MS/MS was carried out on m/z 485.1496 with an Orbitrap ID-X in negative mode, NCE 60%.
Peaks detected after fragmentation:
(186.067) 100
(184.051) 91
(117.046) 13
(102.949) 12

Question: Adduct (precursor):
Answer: [M-H]-
Question: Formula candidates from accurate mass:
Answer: C26H23ClN6O2 (-0.5 ppm), C22H24FN6O4P (-2.5 ppm), C19H28ClN6O5P (+4.4 ppm); 194 CHNOPSFCl formulas within 5 ppm
Question: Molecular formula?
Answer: C26H23ClN6O2
Question: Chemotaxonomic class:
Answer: Benzene and substituted derivatives / Anilides
Question: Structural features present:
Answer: amide; benzene ring; aryl chloride
Question: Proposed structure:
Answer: c1(C2=NCCN2)ccc(NC(=O)c2ccc(C(=O)Nc3ccc(C4=NCCN4)cc3)c(Cl)c2)cc1
Question: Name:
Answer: Wander
